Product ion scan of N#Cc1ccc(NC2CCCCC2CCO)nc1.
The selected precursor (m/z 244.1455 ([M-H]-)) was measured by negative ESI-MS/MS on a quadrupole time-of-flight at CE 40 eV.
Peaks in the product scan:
91.031:226,116.025:73,117.046:64,118.041:999,157.065:27,198.102:23,214.135:237,226.135:280,242.130:32
